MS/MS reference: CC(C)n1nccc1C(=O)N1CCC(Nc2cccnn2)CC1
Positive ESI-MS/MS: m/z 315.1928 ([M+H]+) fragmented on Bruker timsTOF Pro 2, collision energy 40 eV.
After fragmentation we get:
mz:
84.0815, 95.0248, 96.0563, 124.0511, 137.0714, 178.0980, 179.1294, 190.0729
rel_int:
20, 100, 13, 13, 20, 4, 8, 2
annotation:
C5H10N+, C4H3N2O+, C4H6N3+, C5H6N3O+, C7H9N2O+, C9H12N3O+, C9H15N4+, -
